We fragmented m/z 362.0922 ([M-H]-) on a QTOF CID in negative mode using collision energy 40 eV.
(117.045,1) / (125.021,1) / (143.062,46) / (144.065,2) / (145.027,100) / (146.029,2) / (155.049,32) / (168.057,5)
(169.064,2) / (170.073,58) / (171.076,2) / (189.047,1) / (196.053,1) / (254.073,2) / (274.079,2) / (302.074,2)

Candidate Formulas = C18H13F4N3O (0.0 ppm), C13H19FN3O6P (-0.2 ppm), C10H15ClFN9O3 (+6.7 ppm); 109 CHNOPSFCl formulas within 10 ppm
Formula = C18H13F4N3O
Smiles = Cc1cc(NC(=O)c2ccccc2C(F)(F)F)n(-c2ccccc2F)n1
